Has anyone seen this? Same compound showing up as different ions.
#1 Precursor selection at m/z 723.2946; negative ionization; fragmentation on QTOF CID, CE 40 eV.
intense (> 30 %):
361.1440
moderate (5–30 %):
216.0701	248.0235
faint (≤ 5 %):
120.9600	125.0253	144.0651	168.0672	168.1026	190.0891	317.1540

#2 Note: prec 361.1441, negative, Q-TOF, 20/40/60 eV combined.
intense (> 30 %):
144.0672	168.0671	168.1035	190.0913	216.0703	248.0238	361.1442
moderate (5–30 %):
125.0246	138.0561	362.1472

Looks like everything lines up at 362.1509 from 723.2946 as [2M-H]-; 362.1514 from 361.1441 as [M-H]- neutral.
FORMULA: C15H26N2O6S
FRAGMENTS: from the [2M-H]- precursor, 361.1440 C15H25N2O6S-; 317.1540 C14H25N2O4S-; 248.0235 C8H10NO6S-; 216.0701 C9H14NO3S-; 144.0651 C6H10NO3-
SMILES: CC1CCC(NS(=O)(=O)CC(=O)N2CCOC(CC(=O)O)C2)CC1
